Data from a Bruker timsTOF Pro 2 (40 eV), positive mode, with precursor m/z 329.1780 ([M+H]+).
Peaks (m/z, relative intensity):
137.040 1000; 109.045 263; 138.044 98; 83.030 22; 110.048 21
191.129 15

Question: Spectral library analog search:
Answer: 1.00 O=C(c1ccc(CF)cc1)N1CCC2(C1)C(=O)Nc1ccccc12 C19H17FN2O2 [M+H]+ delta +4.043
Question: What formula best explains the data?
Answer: C18H21FN4O
Question: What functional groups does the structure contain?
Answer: amide; benzene ring; piperidine; aryl fluoride
Question: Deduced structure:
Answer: Cc1ccc(C(=O)N2CCC(c3n[nH]c(C4CC4)n3)CC2)cc1F
